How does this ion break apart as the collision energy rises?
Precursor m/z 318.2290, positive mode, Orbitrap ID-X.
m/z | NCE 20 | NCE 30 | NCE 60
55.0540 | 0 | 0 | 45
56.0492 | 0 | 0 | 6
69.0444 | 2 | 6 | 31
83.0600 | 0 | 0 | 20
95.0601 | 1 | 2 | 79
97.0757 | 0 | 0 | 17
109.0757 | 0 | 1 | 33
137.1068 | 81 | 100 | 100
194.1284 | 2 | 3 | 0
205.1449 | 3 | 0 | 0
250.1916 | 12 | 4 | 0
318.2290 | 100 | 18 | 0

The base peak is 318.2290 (C17H28N5O+) when the collision energy is low and 137.1068 (C8H13N2+) when it is high.
Question: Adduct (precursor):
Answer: [M+H]+
Question: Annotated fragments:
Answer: 250.1916 C14H24N3O+, 137.1068 C8H13N2+, 109.0757 C6H9N2+, 97.0757 C5H9N2+, 95.0601 C5H7N2+, 83.0600 C4H7N2+, 69.0444 C3H5N2+, 55.0540 C4H7+
Question: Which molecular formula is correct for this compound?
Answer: C17H27N5O
Question: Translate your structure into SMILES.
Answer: CC(C)c1cnn(C)c1CNC1CC(Cn2ccnc2)CC1O
